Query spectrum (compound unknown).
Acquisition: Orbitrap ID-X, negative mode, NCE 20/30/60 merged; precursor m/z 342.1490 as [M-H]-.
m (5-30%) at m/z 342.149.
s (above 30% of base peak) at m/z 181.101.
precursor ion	C23H20NO2-
formula	C23H21NO2
rdbe	14
smiles	CC(=O)c1cccc(NC(=O)C(C)(c2ccccc2)c2ccccc2)c1
